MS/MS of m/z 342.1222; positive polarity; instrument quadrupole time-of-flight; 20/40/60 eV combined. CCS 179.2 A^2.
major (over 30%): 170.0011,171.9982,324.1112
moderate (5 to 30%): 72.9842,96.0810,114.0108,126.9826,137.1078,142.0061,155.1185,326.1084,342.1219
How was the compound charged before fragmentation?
[M+H]+
Empirical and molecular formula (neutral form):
C15H20ClN3O4
Groups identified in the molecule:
amide, alcohol, methoxy, pyridine, piperidine, aryl chloride
Report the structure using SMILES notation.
c1nc(OC)c(Cl)cc1C(=O)N1CCCC(O)(CC(=O)NC)C1
